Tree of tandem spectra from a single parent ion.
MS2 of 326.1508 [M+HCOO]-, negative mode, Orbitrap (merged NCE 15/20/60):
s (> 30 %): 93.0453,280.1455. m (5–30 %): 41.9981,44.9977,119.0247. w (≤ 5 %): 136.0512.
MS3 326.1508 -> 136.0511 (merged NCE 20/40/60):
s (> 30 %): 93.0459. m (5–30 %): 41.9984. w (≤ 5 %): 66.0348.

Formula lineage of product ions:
C18H20N3O3- -(C12H14O2)-> C6H6N3O-
FORMULA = C17H19N3O
SMILES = O=C(Nc1ccncc1)N1CCC(Cc2ccccc2)C1
